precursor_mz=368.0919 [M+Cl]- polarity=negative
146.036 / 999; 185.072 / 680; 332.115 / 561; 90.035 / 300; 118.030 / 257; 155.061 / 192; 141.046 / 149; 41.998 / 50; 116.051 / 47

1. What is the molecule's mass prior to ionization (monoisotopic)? 333.1226
2. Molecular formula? C18H15N5O2
3. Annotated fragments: 332.115 C18H14N5O2-; 185.072 C11H9N2O-; 155.061 C10H7N2-; 146.036 C7H4N3O-; 141.046 C9H5N2-; 116.051 C8H6N-; 41.998 CNO-
4. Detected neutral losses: ClH (hydrogen chloride) to 332.115
5. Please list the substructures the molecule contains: amide; benzene ring; indole
6. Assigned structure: O=C(NCCn1nnc2ccccc2c1=O)c1c[nH]c2ccccc12
7. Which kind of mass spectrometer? Orbitrap ID-X, MSn scans merged into one pseudo-MS2
8. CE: NCE 15/20/40/60 merged
